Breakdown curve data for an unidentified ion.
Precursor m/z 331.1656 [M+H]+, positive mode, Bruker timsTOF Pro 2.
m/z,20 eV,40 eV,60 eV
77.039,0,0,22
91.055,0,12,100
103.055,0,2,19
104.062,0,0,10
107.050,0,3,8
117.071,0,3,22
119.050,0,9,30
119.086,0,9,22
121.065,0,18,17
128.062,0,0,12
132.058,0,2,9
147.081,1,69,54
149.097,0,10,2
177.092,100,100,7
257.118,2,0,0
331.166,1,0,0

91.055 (C7H7+) becomes the base peak at high energy, while 177.092 (C11H13O2+) holds that role at low energy.
Annotated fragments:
177.092 C11H13O2+; 149.097 C10H13O+; 147.081 C10H11O+; 128.062 C10H8+; 121.065 C8H9O+; 119.086 C9H11+; 119.050 C8H7O+; 117.071 C9H9+
MolecularFormula:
C18H22N2O4
Report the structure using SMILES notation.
COc1cc2c(cc1CN(CC(N)=O)Cc1ccco1)OC(C)C2
What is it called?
2-{[(furan-2-yl)methyl][(5-methoxy-2-methyl-2,3-dihydro-1-benzofuran-6-yl)methyl]amino}acetamide
